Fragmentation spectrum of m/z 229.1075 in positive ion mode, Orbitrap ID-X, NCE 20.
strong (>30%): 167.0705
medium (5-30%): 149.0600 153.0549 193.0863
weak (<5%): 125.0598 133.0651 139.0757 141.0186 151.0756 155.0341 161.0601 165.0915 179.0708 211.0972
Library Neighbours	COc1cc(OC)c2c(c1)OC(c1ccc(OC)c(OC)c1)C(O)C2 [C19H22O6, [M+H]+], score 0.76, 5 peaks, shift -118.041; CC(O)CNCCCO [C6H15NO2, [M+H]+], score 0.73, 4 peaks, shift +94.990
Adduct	[M+H]+
Formula	C11H16O5
Neutral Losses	H4O2 (two waters) to 193.0863
Np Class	Polyketides / Cyclic polyketides / 2-pyrone derivatives
Smiles	COc1cc(=O)oc(C(C)C(C)O)c1CO
Name	(7S,8R)-(-)-Chlamydospordiol
Main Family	Nectriaceae
